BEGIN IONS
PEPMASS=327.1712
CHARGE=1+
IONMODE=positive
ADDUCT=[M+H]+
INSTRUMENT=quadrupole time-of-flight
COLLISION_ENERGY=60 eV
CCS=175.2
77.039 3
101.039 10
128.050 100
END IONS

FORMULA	C19H22N2O3
FRAGMENTS	128.050 C9H6N+
DIAGNOSTIC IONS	77.039 = phenyl
GROUPS	ester, amide, benzene ring, pyridine, piperidine
SMILES	CCOC(=O)CC1CCN(C(=O)c2nccc3ccccc23)CC1
